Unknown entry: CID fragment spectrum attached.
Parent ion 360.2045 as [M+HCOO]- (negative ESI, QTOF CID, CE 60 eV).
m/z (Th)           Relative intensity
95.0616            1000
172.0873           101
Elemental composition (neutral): C17H25N5O. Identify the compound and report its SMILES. Cc1cc(C)n(-c2ccc(CNC(=O)NC(C)C(C)C)cn2)n1.
